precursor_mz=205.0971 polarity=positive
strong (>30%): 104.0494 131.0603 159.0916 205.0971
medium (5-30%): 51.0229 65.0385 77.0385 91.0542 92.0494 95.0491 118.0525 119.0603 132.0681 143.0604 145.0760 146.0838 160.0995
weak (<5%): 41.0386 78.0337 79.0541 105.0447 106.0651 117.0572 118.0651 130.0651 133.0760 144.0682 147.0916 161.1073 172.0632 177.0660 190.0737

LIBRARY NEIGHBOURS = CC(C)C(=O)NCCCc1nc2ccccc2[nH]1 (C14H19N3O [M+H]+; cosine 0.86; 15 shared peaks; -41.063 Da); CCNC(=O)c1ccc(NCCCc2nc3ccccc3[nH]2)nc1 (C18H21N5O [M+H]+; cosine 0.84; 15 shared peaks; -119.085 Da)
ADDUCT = [M+H]+
NEUTRAL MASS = 204.0899
CANDIDATE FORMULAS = C11H12N2O2 (-0.3 ppm), C6H13ClN6 (+3.9 ppm)
FORMULA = C11H12N2O2
NEUTRAL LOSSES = CH2O2 (formic acid (or H2O + CO)) to 159.0916; C2H4O2 (acetic acid) to 145.0760
DIAGNOSTIC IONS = 77.0385 = phenyl
GROUPS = carboxylic acid; benzene ring; imidazole
SMILES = CCc1nc2ccccc2n1CC(=O)O
INSTRUMENT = Orbitrap ID-X, MSn scans merged into one pseudo-MS2
COLLISION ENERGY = NCE 20/40/45/60 merged
